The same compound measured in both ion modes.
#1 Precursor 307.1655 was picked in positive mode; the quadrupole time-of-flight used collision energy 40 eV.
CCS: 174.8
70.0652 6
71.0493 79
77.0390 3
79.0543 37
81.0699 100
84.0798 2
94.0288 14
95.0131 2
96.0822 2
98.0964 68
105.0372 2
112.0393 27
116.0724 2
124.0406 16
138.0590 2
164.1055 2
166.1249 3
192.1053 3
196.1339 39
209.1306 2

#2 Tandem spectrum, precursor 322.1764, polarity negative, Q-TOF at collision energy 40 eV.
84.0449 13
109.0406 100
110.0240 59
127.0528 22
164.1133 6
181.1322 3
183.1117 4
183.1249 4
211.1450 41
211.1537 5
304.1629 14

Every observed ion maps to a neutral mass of 323.1848 from 307.1655 as [M+H-NH3]+; 323.1837 from 322.1764 as [M-H]-.
formula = C16H25N3O4
fragments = from the [M-H]- precursor, 304.1629 C16H22N3O3-; 183.1117 C9H15N2O2-; 110.0240 C5H4NO2-; 109.0406 C5H5N2O-; 84.0449 C4H6NO-
smiles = NC(=O)C1CC1C(=O)NCCC1(CNC(=O)C2CCCO2)CC1
